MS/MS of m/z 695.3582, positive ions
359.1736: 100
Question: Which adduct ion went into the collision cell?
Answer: [2M+Na]+
Question: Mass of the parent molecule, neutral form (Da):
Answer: 336.1838
Question: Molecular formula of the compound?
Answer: C21H24N2O2
Question: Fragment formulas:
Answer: 359.1736 C21H24N2NaO2+
Question: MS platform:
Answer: Bruker timsTOF Pro 2
Question: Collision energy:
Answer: 40 eV
Question: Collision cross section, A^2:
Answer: 280.8
